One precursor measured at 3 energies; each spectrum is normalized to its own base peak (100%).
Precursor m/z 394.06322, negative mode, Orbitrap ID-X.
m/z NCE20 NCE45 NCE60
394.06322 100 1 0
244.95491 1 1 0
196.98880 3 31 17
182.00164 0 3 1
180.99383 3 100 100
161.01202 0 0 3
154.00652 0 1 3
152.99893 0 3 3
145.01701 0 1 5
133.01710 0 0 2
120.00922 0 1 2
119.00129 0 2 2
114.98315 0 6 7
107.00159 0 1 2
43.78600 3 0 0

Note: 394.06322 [C17H17ClN3O4S-] is the top peak at low CE, replaced by 180.99383 [C8H4ClNO2-] once the energy is high.
- Adduct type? [M-H]-
- Can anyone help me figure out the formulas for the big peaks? 180.99383 C8H4ClNO2-
- Elemental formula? C17H18ClN3O4S
- Write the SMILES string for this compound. CC(C)N(Cc1ccccn1)S(=O)(=O)c1cc2c(cc1Cl)NC(=O)CO2
